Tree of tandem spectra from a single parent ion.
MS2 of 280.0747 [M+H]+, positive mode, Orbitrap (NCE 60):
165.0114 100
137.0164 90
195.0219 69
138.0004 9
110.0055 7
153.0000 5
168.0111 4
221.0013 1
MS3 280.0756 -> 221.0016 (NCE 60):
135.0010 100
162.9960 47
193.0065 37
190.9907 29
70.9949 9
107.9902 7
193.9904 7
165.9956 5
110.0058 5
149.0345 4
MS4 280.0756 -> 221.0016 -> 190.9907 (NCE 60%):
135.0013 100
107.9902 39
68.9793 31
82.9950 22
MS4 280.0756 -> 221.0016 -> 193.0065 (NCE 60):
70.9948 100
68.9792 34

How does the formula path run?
C12H14N3O3S+ -(C3H9N)-> C9H5N2O3S+ -(CH2O)-> C8H3N2O2S+
C12H14N3O3S+ -(C3H9N)-> C9H5N2O3S+ -(CO)-> C8H5N2O2S+
1. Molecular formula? C12H13N3O3S
2. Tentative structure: CC(C)NC(=O)Nc1nc2cc3c(cc2s1)OCO3
